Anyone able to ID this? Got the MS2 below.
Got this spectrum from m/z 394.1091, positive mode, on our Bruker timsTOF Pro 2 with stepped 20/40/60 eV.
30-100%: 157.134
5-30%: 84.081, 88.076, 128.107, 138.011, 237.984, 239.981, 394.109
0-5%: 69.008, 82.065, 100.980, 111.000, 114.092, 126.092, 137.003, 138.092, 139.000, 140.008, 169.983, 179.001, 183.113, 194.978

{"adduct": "[M+H]+", "fragments": "237.984 C9H5ClN3OS+; 157.134 C8H17N2O+; 128.107 C7H14NO+; 88.076 C4H10NO+; 84.081 C5H10N+", "diagnostic_ions": "84.081 = tetrahydropyridinium (piperidine type)", "formula": "C17H20ClN5O2S", "smiles": "CN1CCOC2CCN(C(=O)Nc3nnc(-c4cccc(Cl)c4)s3)CC21"}
